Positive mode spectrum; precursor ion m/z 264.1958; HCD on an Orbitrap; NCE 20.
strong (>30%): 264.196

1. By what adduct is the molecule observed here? [M+H]+
2. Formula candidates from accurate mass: C16H25NO2 (0.0 ppm), C11H26ClN5 (+3.2 ppm), C13H26FNO3 (-4.4 ppm); 4 CHNOPSFCl formulas within 5 ppm
3. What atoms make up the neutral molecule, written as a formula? C16H25NO2
